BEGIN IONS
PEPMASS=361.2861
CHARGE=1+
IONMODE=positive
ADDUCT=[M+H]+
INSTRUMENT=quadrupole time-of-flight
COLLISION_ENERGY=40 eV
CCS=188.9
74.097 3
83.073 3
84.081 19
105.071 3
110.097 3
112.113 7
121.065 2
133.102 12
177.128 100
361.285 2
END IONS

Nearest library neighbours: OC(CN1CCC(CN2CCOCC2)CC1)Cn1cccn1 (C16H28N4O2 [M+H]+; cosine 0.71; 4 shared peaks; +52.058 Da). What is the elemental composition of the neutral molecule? C22H36N2O2. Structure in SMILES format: C(C)N(CC)C1CCN(C(=O)C(C)Oc2cccc(C(C)(C)C)c2)CC1.
